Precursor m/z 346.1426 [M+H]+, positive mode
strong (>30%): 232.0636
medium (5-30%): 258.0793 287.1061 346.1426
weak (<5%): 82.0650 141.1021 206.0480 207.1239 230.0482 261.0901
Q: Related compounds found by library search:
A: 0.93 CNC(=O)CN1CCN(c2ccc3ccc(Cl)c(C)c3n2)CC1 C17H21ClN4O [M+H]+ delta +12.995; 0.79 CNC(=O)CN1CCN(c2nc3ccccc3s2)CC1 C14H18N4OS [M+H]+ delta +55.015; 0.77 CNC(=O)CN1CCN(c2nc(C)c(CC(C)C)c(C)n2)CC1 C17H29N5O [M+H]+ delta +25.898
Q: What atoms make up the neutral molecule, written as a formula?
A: C17H20ClN5O
Q: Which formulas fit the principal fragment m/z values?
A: 287.1061 C15H16ClN4+; 258.0793 C14H13ClN3+; 232.0636 C12H11ClN3+; 206.0480 C10H9ClN3+; 141.1021 C7H13N2O+
Q: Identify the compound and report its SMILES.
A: CNC(=O)CN1CCN(c2ccc(-c3ccccc3Cl)nn2)CC1
Q: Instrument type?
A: Orbitrap ID-X
Q: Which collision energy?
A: NCE 30%
